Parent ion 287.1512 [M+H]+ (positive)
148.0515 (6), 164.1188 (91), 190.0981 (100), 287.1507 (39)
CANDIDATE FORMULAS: C10H21F3N4S (+0.1 ppm), C8H18N10S (+0.9 ppm), C15H18N4O2 (+3.3 ppm), C10H24FN2O4P (-6.5 ppm), C10H16F2N8 (-9.3 ppm); 22 CHNOPSFCl formulas within 10 ppm
FORMULA: C15H18N4O2
FRAGMENTS: 190.0981 C10H12N3O+; 164.1188 C9H14N3+; 148.0515 C7H6N3O+
RDBE: 9
SMILES: O=C(NCc1ccoc1)Nc1cccnc1N1CCCC1
INSTRUMENT: Bruker timsTOF Pro 2
COLLISION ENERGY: 20 eV
CCS: 166.7
